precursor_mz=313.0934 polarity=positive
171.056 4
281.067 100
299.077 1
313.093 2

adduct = [M+H]+
neutral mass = 312.0859
candidate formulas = C15H12N4O4 (+0.9 ppm), C15H20O3S2 (+2.4 ppm), C8H17FN6O2S2 (+7.3 ppm), C9H16F4O7 (+9.3 ppm); 54 CHNOPSFCl formulas within 10 ppm
formula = C15H12N4O4
fragments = 281.067 C14H9N4O3+; 171.056 C10H7N2O+
neutral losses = CH4O (methanol) to 281.067
smiles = c1(C(=O)Nc2ccon2)cc(C(=O)OC)nn1-c1ccccc1
name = methyl 5-[(1,2-oxazol-3-yl)carbamoyl]-1-phenyl-1H-pyrazole-3-carboxylate
instrument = Bruker timsTOF Pro 2
collision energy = 20 eV
ccs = 168.7
